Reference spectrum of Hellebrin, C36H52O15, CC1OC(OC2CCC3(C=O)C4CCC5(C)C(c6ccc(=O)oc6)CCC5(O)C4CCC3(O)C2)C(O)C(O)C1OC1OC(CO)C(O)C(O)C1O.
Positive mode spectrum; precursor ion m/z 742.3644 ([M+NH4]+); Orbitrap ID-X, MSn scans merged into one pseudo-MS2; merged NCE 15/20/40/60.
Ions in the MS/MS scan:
[83.049,25] C5H7O+, [85.028,17] C4H5O2+, [111.044,14] C6H7O2+, [145.101,9] C11H13+, [237.076,9] C12H13O5+, [273.097,15] C12H17O7+, [353.211,10] C23H29O3+, [417.227,100] C24H33O6+
